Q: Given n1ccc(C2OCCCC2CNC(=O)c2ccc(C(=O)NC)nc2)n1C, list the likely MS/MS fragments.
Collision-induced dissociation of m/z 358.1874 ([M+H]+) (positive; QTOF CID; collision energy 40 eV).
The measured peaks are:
+++ (30-100%): m/z 163.051 [C8H7N2O2+]; 167.118 [C9H15N2O+]; 179.119 [C10H15N2O+]
++ (5-30%): m/z 95.061 [C5H7N2+]; 97.066 [C6H9O+]; 133.077 [C8H9N2+]; 135.056 [C7H7N2O+]; 135.092 [C8H11N2+]; 149.108 [C9H13N2+]; 161.108 [C10H13N2+]
+ (0-5%): m/z 108.045 [C6H6NO+]; 121.076 [C7H9N2+]
Ion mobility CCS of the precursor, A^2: 181.4
